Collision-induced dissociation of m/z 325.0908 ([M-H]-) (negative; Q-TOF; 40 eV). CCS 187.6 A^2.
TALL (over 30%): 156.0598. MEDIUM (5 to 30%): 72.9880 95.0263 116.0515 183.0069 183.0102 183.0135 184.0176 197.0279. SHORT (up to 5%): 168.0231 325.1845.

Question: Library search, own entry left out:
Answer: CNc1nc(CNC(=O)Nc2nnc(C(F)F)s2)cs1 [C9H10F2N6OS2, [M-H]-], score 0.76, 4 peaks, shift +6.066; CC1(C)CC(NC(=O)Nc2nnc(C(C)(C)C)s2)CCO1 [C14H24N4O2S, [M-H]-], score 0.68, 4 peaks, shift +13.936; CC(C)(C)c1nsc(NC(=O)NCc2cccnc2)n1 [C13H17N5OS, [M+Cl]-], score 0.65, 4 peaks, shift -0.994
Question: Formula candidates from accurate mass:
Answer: C12H18N6OS2 (-0.8 ppm), C19H18O3S (+1.3 ppm), C11H14N6O6 (+1.8 ppm), C12H21ClFN2O3P (+5.6 ppm), C11H23ClN4OS2 (-6.5 ppm); 71 CHNOPSFCl formulas within 10 ppm
Question: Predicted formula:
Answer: C12H18N6OS2
Question: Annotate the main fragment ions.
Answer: 168.0231 C6H6N3OS-, 156.0598 C6H10N3S-
Question: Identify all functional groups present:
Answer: urea; thiazole
Question: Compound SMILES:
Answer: CNc1nc(CNC(=O)Nc2nnc(C(C)(C)C)s2)cs1
